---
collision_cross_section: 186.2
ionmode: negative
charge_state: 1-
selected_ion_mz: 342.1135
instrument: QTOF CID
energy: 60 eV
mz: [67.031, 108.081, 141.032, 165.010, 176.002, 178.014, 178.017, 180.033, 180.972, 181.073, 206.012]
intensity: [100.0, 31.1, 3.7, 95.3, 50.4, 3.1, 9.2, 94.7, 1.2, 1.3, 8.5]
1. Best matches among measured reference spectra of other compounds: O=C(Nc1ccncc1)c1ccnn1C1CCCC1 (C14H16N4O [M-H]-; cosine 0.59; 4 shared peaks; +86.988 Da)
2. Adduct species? [M-H]-
3. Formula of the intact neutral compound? C17H18ClN5O
4. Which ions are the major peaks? 206.012 C9H5ClN3O-, 180.033 C8H7ClN3-, 178.017 C8H5ClN3-, 176.002 C8H3ClN3-, 67.031 C3H3N2-
5. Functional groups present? amide; benzene ring; imidazole; pyrazole; aryl chloride
6. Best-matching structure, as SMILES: n1c(NC(=O)c2ccnn2C2CCCC2)n(C)c2ccc(Cl)cc12
